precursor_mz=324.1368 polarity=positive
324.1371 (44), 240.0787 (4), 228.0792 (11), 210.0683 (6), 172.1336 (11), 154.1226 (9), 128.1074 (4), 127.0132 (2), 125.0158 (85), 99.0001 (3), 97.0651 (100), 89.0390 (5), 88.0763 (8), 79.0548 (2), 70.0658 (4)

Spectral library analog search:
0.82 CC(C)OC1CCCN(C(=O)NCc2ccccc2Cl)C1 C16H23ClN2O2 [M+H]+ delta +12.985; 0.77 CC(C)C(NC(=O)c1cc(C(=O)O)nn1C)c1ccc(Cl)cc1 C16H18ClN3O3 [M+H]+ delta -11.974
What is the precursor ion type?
[M+H]+
What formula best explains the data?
C17H22ClNO3
Which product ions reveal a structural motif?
125.0158 = chlorobenzyl
Structure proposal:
C(=O)(Cc1ccccc1Cl)N1CC(C)OC2(CCOC2C)C1
Proposed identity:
2-(2-chlorophenyl)-1-{1,7-dimethyl-2,6-dioxa-9-azaspiro[4.5]decan-9-yl}ethan-1-one
MS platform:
Bruker timsTOF Pro 2
Energy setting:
20/40/60 eV combined
Collision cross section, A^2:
173.9
